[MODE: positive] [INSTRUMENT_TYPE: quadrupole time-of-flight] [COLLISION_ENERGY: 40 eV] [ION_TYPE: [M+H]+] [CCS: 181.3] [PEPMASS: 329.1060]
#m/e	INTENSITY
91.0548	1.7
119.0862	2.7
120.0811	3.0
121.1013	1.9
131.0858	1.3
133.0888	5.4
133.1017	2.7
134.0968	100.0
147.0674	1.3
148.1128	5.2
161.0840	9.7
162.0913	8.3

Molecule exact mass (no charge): 328.0979. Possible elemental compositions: C10H19Cl2FN6O (+1.8 ppm), C18H17ClN2O2 (+2.6 ppm), C16H21FO2S2 (+6.2 ppm); 71 CHNOPSFCl formulas within 10 ppm. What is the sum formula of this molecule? C18H17ClN2O2. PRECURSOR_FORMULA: C18H18ClN2O2+. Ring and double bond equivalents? 11. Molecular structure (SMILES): Cc1cc(C)c(NC(=O)COc2ccc(C#N)cc2Cl)c(C)c1.
